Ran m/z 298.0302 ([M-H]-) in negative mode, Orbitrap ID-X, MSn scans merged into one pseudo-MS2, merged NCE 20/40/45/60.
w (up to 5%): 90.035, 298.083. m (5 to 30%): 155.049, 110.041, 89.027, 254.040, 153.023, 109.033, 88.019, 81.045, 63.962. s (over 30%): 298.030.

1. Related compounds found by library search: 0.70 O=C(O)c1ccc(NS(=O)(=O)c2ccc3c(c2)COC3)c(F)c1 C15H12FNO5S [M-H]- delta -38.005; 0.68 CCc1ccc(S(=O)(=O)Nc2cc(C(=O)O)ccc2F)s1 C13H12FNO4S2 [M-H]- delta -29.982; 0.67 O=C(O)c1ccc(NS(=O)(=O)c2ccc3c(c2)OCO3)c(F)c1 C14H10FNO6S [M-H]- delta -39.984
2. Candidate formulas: C11H10FN3O4S (-0.4 ppm), C14H6F5NO (+1.7 ppm), C19H6FNO2 (-2.6 ppm), C14H9N3O3S (+3.4 ppm); 30 CHNOPSFCl formulas within 5 ppm
3. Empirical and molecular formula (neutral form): C11H10FN3O4S
4. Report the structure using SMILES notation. Cn1cc(S(=O)(=O)Nc2ccc(C(=O)O)cc2F)cn1
